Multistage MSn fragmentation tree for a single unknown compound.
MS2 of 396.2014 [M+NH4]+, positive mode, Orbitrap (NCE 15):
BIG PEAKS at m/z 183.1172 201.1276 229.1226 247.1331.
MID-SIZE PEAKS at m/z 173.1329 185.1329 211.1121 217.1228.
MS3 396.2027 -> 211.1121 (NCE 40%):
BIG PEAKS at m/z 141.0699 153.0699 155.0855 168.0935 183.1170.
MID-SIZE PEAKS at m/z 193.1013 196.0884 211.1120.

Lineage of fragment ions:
C20H30NO7+ -(C5H15NO6)-> C15H15O+
Formula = C20H26O7
Class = Prenol lipids / Terpene lactones
Name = cnicin
Smiles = C=C(C(=O)OC1CC(C)=CCCC(CO)=CC2OC(=O)C(=C)C21)C(O)CO
Reported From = Centaurea maculosa, Centaurea affinis, Rhaponticum australe, Centaurea sulphurea and 32 more
